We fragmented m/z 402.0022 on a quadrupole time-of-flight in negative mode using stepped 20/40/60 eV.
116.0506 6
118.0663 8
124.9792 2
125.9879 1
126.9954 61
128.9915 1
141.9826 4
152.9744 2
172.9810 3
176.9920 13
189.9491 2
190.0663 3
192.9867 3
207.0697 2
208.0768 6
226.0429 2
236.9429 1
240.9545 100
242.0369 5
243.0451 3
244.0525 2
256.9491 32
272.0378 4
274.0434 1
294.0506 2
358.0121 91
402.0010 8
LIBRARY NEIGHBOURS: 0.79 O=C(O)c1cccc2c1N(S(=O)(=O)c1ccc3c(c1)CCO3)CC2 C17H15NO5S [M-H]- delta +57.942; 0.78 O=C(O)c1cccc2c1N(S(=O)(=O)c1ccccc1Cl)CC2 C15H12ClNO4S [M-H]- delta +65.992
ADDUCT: [M-H]-
CANDIDATE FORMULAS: C16H12ClF2NO5S (+0.5 ppm), C16H6FN3O9 (+1.7 ppm), C22H7F2NO3S (-4.9 ppm), C21H6FNO7 (-8.3 ppm); 224 CHNOPSFCl formulas within 10 ppm
FORMULA: C16H12ClF2NO5S
PRECURSOR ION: C16H11ClF2NO5S-
NEUTRAL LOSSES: CO2 (carbon dioxide) to 358.0121
SMILES: O=C(O)c1cccc2c1N(S(=O)(=O)c1ccc(OC(F)F)c(Cl)c1)CC2
